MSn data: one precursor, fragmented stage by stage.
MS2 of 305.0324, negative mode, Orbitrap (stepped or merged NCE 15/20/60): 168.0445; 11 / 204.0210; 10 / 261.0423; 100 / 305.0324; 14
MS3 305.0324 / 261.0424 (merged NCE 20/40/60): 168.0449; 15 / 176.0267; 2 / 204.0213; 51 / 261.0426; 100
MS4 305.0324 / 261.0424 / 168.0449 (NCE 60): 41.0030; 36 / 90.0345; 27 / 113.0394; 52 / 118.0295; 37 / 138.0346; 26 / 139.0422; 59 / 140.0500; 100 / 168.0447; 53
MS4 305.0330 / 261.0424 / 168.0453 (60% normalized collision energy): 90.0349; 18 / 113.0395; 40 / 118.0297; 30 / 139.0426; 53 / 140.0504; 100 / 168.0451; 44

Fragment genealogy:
C14H10ClN2O4-, minus CO2 gives C13H10ClN2O2-, minus C2H4ClNO gives C11H6NO-
C14H10ClN2O4-, minus CO2 gives C13H10ClN2O2-, minus C2H4ClNO gives C11H6NO-
adduct: [M-H]-
formula: C14H11ClN2O4
name: Vadadustat
smiles: O=C(O)CNC(=O)c1ncc(-c2cccc(Cl)c2)cc1O
